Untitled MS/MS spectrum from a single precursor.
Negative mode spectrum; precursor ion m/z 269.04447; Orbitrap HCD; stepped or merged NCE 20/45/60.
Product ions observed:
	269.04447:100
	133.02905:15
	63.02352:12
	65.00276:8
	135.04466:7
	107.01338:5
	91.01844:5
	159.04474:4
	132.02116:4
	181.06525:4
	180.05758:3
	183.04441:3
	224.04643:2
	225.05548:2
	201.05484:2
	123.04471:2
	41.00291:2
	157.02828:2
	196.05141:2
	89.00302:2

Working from [M-H]-: M = 269.04447 + 1.0073 = 270.0517 Da.
Mass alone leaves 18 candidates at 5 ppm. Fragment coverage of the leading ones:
C9H11N4O4P -0.2 ppm, 87%
C10H11ClN4O3 -0.8 ppm, 83%
C8H7FN6O4 +1.7 ppm, 80%
C13H12F2O2S -3.2 ppm, 93%
C15H10O5 -4.0 ppm, 90%
Coverage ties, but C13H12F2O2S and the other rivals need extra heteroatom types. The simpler C15H10O5 is right (-4.0 ppm; RDBE 11).
Main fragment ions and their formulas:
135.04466 C8H7O2-, loss of C7H2O3
133.02905 C8H5O2-, loss of C7H4O3
132.02116 C8H4O2-, loss of C7H5O3
91.01844 C6H3O-, loss of C9H6O4
63.02352 C5H3-, loss of C10H6O5
Pieces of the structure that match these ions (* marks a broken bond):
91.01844 *c1ccc(O)cc1
Identification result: genistein (C15H10O5) with SMILES O=c1c(-c2ccc(O)cc2)coc2cc(O)cc(O)c12.
